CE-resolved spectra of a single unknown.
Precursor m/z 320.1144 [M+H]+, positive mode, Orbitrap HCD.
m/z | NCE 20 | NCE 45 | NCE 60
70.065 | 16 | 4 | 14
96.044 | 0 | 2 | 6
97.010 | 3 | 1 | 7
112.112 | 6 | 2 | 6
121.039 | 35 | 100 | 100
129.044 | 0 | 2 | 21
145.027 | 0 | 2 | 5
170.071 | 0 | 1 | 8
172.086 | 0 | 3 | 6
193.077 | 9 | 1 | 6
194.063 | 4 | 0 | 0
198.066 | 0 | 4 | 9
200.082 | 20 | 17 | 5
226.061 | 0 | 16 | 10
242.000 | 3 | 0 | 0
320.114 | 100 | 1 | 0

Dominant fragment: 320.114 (C17H14N5O2+) at low energy, 121.039 (C6H5N2O+) at high energy.
Q: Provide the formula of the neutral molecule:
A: C17H13N5O2
Q: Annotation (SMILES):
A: c12nc3ccccn3c(=O)c1cc(C(=O)Nc1cccnc1)n2C
